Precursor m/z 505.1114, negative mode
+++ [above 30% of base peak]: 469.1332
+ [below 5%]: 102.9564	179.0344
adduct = [M+Cl]-
neutral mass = 470.1424
formula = C21H26O12
precursor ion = C21H26ClO12-
neutral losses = ClH (hydrogen chloride) to 469.1332
class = Cinnamic acids and derivatives / Hydroxycinnamic acids and derivatives
smiles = O=C(C=Cc1ccc(O)c(O)c1)OC1C(O)C=CC(OC2OC(CO)C(O)C(O)C2O)C1O
instrument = Orbitrap ID-X
collision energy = 15% (normalized)
